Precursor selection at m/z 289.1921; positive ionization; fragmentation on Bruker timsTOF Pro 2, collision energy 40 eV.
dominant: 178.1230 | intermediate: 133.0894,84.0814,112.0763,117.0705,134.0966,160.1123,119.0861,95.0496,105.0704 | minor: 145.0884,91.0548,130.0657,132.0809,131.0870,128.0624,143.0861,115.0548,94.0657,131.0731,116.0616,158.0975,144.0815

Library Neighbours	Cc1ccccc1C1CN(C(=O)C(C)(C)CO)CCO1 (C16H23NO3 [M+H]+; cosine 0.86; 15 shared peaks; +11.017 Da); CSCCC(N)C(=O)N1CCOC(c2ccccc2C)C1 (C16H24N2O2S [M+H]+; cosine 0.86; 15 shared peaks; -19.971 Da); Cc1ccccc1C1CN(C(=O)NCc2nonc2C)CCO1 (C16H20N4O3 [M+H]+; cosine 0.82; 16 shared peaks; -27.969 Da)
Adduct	[M+H]+
Neutral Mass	288.1838
Candidate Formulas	C17H24N2O2 (+3.6 ppm), C14H28N2O2S (-8.1 ppm), C14H25F5 (-9.8 ppm); 12 CHNOPSFCl formulas within 10 ppm
Formula	C17H24N2O2
Groups	amide; primary amine; benzene ring; morpholine
Smiles	Cc1ccccc1C1CN(C(=O)C2CCCC2N)CCO1
